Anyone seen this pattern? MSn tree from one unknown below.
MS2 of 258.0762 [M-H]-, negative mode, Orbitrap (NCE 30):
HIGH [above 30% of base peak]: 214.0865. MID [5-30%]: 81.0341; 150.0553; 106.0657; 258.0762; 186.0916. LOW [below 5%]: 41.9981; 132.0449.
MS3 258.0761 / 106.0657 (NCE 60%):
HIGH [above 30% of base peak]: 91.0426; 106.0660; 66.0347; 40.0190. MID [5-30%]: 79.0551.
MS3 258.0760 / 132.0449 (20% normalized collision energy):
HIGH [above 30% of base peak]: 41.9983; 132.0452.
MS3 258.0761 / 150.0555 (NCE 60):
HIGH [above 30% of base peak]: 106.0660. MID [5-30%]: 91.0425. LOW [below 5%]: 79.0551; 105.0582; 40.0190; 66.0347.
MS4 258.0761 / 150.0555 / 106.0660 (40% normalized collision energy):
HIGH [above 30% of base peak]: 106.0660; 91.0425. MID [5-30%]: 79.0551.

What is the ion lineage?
C14H12NO4-, minus C7H4O4 gives C7H8N-
C14H12NO4-, minus C6H6O3 gives C8H6NO-
C14H12NO4-, minus C6H4O2 gives C8H8NO2-, minus CO2 gives C7H8N-
Empirical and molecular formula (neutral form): C14H13NO4
Structure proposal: Cc1cc(NC(=O)c2ccoc2C)ccc1C(=O)O
